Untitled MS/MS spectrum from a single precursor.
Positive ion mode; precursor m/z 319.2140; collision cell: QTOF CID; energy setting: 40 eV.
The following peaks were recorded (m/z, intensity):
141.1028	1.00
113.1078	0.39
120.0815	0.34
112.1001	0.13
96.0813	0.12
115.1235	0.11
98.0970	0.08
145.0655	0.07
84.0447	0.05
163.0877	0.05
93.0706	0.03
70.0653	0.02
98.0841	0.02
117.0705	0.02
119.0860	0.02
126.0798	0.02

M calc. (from [M+H]+): 319.2140 - 1.0073 = 318.2067 Da
My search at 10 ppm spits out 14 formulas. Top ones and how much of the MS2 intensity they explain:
C14H27FN4O3 0.0 ppm, 80%
C17H26N4O2 +3.6 ppm, 100%
C10H23FN10O +8.5 ppm, 94%
The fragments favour C17H26N4O2 (+3.6 ppm; RDBE 7).
Peak-by-peak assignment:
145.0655 C10H9O+, loss of C7H18N4O
141.1028 C7H13N2O+, loss of C10H14N2O
120.0815 C8H10N+, loss of C9H17N3O2
115.1235 C6H15N2+, loss of C11H12N2O2
113.1078 C6H13N2+, loss of C11H14N2O2
112.1001 C6H12N2+, loss of C11H15N2O2
98.0970 C6H12N+, loss of C11H15N3O2
96.0813 C6H10N+, loss of C11H17N3O2
84.0447 C4H6NO+, loss of C13H21N3O
Fragment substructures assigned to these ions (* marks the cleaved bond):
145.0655 *C(=O)CC(*)c1cccc(C)c1
141.1028 *C(=O)N1CC(C)NC(C)C1
120.0815 *NC(*)c1cccc(C)c1
115.1235 *N1CC(C)NC(C)C1
Match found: C17H26N4O2 / Cc1cccc(C(CC(=O)N2CC(C)NC(C)C2)NC(N)=O)c1
